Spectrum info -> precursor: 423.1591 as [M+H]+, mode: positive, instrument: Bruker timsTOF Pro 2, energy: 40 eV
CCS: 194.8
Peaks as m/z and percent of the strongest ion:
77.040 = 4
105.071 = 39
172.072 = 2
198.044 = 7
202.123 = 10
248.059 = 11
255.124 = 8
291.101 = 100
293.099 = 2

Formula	C23H23ClN4O2
Smiles	Cc1ccccc1CC(=O)N1CCN(c2cnn(-c3ccccc3)c(=O)c2Cl)CC1
